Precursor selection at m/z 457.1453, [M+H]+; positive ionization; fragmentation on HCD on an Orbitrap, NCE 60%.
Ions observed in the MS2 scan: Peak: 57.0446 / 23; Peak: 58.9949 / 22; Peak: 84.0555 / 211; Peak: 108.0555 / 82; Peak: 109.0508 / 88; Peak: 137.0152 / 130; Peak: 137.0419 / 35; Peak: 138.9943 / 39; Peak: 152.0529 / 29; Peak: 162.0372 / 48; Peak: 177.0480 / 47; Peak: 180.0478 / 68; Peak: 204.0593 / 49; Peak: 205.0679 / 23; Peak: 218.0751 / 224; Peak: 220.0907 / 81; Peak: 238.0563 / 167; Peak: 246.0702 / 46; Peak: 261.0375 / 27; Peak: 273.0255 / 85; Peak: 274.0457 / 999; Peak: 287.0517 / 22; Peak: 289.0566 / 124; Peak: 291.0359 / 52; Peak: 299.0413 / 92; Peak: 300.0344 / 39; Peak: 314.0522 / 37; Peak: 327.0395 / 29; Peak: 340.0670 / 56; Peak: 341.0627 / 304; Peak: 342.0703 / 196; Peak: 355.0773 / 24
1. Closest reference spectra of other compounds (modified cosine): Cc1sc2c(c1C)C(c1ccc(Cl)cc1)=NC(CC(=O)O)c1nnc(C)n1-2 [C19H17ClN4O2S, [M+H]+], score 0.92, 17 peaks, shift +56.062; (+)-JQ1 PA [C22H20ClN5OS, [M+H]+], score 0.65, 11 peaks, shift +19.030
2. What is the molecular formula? C23H25ClN4O2S
3. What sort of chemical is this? Organoheterocyclic compounds > Thienodiazepines
4. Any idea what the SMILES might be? Cc1sc2c(c1C)C(c1ccc(Cl)cc1)=NC(CC(=O)OC(C)(C)C)c1nnc(C)n1-2
5. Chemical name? (-)-JQ1
